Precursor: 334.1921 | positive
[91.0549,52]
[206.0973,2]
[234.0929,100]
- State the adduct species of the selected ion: [M+H]+
- What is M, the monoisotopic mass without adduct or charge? 333.1841
- Molecular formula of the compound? C21H23N3O
- Tentative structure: CC1CN(C(=O)c2cn(Cc3ccccc3)c3ccccc23)CCN1
- Instrument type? Bruker timsTOF Pro 2
- Collision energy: stepped 20/40/60 eV
- CCS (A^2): 182.4
